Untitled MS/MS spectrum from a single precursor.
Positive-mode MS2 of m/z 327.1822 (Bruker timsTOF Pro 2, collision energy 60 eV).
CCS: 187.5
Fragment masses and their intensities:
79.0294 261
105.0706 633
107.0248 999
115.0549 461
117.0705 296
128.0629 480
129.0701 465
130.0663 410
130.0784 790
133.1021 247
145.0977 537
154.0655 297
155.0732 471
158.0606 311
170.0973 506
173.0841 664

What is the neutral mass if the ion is [M+H]+? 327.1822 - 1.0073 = 326.1749 Da.
10 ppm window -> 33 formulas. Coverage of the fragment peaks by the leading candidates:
C15H23FN4O3 -1.5 ppm, 86%
C18H22N4O2 +2.0 ppm, 100%
C16H27N2O3P -3.1 ppm, 86%
C11H19FN10O +6.7 ppm, 96%
C18H22N4O2 is favoured by the fragmentation data (+2.0 ppm; RDBE 10).
Sub-formulas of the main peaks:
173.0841 C9H9N4+, loss of C9H14O2
170.0973 C12H12N+, loss of C6H11N3O2
130.0784 C10H10+, loss of C8H13N4O2
107.0248 C5H3N2O+, loss of C13H20N2O
105.0706 C8H9+, loss of C10H14N4O2
All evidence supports C18H22N4O2 with the connectivity COCc1cc(NC(=O)N2CCc3c(C)cc(C)cc3C2)ncn1.
